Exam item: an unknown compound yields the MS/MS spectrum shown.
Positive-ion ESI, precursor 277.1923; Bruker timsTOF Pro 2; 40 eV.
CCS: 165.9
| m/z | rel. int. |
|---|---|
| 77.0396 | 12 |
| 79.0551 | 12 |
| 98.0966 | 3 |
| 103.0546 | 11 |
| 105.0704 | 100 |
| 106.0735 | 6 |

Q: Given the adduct [M+H]+, what is the neutral mass? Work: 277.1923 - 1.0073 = 276.1850 Da.
8 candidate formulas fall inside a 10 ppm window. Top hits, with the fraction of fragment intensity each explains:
C13H25FN2O3 +0.4 ppm, 22%
C9H24N8S +2.0 ppm, 10%
C16H24N2O2 +4.5 ppm, 100%
C13H28N2O2S -7.7 ppm, 6%
C11H22F2N6 -8.6 ppm, 10%
Fragment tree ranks C16H24N2O2 first (+4.5 ppm, RDBE 6).
With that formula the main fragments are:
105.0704 C8H9+, loss of C8H16N2O2
103.0546 C8H7+, loss of C8H18N2O2
98.0966 C6H12N+, loss of C10H13NO2
79.0551 C6H7+, loss of C10H18N2O2
77.0396 C6H5+, loss of C10H20N2O2; phenyl
Structural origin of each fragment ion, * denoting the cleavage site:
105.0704 *CCc1ccccc1
103.0546 *CCc1ccccc1
79.0551 *c1ccccc1
77.0396 *c1ccccc1
With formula C16H24N2O2, the structure that explains the spectrum is CC1CC(N)CCN1C(=O)COCCc1ccccc1.
